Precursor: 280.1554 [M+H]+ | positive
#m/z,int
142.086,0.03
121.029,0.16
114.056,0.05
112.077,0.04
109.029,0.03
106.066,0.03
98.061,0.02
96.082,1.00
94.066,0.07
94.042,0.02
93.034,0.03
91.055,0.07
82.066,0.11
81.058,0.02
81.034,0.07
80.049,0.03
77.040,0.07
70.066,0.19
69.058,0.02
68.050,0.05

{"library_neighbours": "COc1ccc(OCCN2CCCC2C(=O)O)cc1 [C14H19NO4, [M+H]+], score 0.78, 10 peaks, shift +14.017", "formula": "C15H21NO4", "smiles": "CCOc1ccccc1OCCN1CCCC1C(=O)O", "instrument": "Bruker timsTOF Pro 2", "collision_energy": "60 eV"}
